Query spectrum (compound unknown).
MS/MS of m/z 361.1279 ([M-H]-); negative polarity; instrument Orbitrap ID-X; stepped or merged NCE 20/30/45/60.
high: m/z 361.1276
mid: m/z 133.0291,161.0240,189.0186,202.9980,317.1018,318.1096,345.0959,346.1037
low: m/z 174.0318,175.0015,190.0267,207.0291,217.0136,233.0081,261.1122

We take [M-H]-, so the intact neutral weighs 361.1279 + 1.0073 = 362.1352 Da.
Within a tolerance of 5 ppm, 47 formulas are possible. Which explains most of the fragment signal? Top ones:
C11H25F2N4O3PS -0.4 ppm, 81%
C17H24F2O4S -3.2 ppm, 78%
C19H22O7 -3.8 ppm, 98%
In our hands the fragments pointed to C19H22O7: -3.8 ppm, RDBE 9.
Candidate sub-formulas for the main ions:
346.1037 C18H18O7-, loss of a methyl radical (CH3)
345.0959 C18H17O7-, loss of CH4
318.1096 C17H18O6-, loss of C2H3O
317.1018 C17H17O6-, loss of C2H4O
261.1122 C15H17O4-, loss of C4H4O3
217.0136 C11H5O5-, loss of C8H16O2
189.0186 C10H5O4-, loss of C9H16O3
174.0318 C10H6O3-, loss of C9H15O4
Substructures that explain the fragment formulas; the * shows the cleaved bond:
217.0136 *Oc1cc2cc(*)cc(=O)c(O)c2c(O)c1O
The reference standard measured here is CU-CPT22, C19H22O7, CCCCCCOC(=O)c1cc(=O)c(O)c2c(O)c(O)c(OC)cc2c1.
